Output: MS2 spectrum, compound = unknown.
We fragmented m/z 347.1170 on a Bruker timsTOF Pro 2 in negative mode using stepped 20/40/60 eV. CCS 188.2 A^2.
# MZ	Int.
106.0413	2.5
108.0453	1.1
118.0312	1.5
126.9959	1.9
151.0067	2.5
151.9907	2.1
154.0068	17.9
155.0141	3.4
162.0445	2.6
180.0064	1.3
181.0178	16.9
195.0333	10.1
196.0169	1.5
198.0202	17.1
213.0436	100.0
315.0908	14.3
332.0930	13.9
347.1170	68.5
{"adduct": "[M-H]-", "formula": "C18H21ClN2O3", "smiles": "COc1ccc(CCNC(=O)CNc2cc(Cl)ccc2OC)cc1"}
